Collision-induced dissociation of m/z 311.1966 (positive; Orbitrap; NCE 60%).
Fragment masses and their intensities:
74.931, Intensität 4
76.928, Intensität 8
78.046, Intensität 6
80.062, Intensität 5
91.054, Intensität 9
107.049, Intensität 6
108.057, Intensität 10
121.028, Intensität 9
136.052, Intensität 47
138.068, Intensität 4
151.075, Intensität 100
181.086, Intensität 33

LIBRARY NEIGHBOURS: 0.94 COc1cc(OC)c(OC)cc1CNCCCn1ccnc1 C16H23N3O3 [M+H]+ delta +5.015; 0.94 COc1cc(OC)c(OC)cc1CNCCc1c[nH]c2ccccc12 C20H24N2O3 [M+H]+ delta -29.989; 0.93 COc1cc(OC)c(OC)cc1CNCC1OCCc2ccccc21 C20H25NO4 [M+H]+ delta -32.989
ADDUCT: [M+H]+
CANDIDATE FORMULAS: C16H26N2O4 (+0.2 ppm), C10H27N6O3P (+3.5 ppm), C17H27FN2S (+4.6 ppm); 10 CHNOPSFCl formulas within 5 ppm
FORMULA: C16H26N2O4
DIAGNOSTIC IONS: 107.049 = hydroxybenzyl, 91.054 = benzyl/tropylium
GROUPS: methoxy, secondary amine, tertiary amine, benzene ring, morpholine
SMILES: COc1cc(OC)c(OC)cc1CNCCN1CCOCC1
NAME: 2-(morpholin-4-yl)-N-(2,4,5-trimethoxybenzyl)ethanamine
